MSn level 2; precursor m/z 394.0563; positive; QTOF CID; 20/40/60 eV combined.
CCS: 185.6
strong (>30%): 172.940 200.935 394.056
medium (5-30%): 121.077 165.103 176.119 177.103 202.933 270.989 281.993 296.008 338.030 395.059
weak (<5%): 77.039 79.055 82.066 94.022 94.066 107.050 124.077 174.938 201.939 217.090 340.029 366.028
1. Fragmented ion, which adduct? [M+H]+
2. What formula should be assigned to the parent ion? C17H18BrFN3O2+
3. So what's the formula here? C17H17BrFN3O2
4. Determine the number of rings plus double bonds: 10
5. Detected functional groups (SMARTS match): amide, benzene ring, pyrrolidine, aryl fluoride, aryl bromide
6. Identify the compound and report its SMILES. CCc1nnc(C23CCC2CCN3C(=O)c2cc(F)cc(Br)c2)o1
